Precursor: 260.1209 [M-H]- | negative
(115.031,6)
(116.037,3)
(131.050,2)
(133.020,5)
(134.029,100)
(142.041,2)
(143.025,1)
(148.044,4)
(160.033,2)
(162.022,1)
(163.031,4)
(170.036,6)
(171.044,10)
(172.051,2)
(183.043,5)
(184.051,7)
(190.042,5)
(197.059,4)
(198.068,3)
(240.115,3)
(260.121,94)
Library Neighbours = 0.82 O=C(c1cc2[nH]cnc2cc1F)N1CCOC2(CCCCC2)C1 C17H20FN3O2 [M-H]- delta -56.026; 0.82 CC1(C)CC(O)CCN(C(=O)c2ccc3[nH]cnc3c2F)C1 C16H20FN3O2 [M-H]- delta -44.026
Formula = C14H16FN3O
Precursor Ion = C14H15FN3O-
Fragments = 197.059 C11H7N3O-; 190.042 C9H5FN3O-; 184.051 C10H6N3O-; 183.043 C10H5N3O-; 171.044 C9H5N3O-; 170.036 C9H4N3O-; 134.029 C7H3FN2-; 133.020 C7H2FN2-
Rdbe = 8
Groups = amide, benzene ring, imidazole, aryl fluoride
Smiles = O=C(c1ccc2[nH]cnc2c1F)N1CCCCCC1
Instrument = Bruker timsTOF Pro 2
Collision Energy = 40 eV
Ccs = 161.3
